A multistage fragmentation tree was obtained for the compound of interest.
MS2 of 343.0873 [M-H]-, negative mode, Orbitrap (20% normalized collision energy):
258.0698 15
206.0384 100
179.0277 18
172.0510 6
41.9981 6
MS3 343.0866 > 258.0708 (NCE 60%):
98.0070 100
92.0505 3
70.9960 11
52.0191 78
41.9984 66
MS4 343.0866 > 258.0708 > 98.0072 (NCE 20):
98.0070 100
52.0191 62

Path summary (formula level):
C16H15N4O3S- -(C3H3NO2)-> C13H12N3OS- -(C9H8N2O)-> C4H4NS-
FORMULA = C16H16N4O3S
SMILES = c1ccc(N2N=C(C(=O)O)CC2C(=O)NCc2nc(C)cs2)cc1
